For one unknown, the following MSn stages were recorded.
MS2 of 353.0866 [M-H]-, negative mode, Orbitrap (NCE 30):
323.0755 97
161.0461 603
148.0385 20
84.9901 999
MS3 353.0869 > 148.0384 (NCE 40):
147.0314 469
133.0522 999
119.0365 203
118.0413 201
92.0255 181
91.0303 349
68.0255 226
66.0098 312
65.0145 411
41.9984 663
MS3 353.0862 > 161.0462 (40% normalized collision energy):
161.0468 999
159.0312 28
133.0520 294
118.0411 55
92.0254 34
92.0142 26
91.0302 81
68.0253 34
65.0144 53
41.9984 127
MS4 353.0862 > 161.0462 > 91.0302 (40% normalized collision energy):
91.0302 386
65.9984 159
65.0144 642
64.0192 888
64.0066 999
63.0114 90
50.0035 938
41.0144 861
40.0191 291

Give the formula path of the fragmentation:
C15H12F3N4O3- -(C8H7F3O2)-> C7H5N4O-
Molecular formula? C15H13F3N4O3. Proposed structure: Cc1noc2ncnc(NC(CO)c3ccccc3OC(F)(F)F)c12. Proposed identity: 2-({3-methyl-[1,2]oxazolo[5,4-d]pyrimidin-4-yl}amino)-2-[2-(trifluoromethoxy)phenyl]ethan-1-ol.
